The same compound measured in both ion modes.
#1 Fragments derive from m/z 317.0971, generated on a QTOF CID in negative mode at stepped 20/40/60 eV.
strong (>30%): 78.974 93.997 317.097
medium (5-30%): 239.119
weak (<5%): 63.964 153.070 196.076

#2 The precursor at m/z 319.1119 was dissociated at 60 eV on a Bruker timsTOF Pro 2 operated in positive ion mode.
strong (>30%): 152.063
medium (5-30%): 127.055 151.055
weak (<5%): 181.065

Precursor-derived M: 318.1044 from 317.0971 as [M-H]-, 318.1046 from 319.1119 as [M+H]+.
1. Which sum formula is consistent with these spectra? C16H18N2O3S
2. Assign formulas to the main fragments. from the [M+H]+ precursor, 181.065 C13H9O+; 152.063 C12H8+; 151.055 C12H7+
3. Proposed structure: c1(-c2ccccc2)ccc(C(=O)NCCNS(C)(=O)=O)cc1
